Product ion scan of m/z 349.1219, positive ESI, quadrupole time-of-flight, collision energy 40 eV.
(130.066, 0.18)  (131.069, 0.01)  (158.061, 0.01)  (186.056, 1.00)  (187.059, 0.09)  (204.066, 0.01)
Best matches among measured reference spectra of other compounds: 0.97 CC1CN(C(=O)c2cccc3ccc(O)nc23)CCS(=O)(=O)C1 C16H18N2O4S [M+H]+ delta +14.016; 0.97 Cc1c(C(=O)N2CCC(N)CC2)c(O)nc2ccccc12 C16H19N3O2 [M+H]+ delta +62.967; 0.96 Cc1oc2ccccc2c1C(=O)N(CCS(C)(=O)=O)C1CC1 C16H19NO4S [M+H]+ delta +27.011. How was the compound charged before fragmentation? [M+H]+. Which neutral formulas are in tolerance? C17H20N2O4S (+0.7 ppm), C18H16N6S (-3.1 ppm), C11H22F2N2O6S (-5.9 ppm), C9H16F4N6O4 (-6.6 ppm), C20H22ClFS (+9.0 ppm); 89 CHNOPSFCl formulas within 10 ppm. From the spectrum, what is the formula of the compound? C17H20N2O4S. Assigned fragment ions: 186.056 C11H8NO2+, 130.066 C9H8N+. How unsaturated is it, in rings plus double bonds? 9. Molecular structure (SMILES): C(=O)(c1c(O)nc2ccccc2c1C)N1CCC(C)S(=O)(=O)CC1. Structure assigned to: 4-(2-hydroxy-4-methylquinoline-3-carbonyl)-7-methyl-1lambda6,4-thiazepane-1,1-dione.
